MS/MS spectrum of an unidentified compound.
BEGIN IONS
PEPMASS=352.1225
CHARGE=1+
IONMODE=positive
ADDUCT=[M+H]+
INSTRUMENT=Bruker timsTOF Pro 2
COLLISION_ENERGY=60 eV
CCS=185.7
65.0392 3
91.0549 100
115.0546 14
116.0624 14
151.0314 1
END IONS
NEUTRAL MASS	351.1138
PRECURSOR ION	C20H19ClN3O+
FRAGMENTS	116.0624 C9H8+; 115.0546 C9H7+; 91.0549 C7H7+
DIAGNOSTIC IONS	91.0549 = benzyl/tropylium
FORMULA	C20H18ClN3O
RDBE	13
GROUPS	amide, benzene ring, pyrazole, aryl chloride
NAME	N-(1-benzyl-1H-pyrazol-5-yl)-1-(3-chlorophenyl)cyclopropane-1-carboxamide
SMILES	O=C(Nc1ccnn1Cc1ccccc1)C1(c2cccc(Cl)c2)CC1
